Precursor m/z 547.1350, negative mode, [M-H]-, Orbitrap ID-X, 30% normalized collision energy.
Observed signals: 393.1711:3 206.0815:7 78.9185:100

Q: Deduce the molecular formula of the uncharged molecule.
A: C28H29BrN4O3
Q: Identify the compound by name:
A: Zaurategrast ethyl ester
Q: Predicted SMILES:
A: CCOC(=O)C(Cc1ccc(Nc2nccc3ccncc23)cc1)NC1=C(Br)C(=O)C12CCCCC2
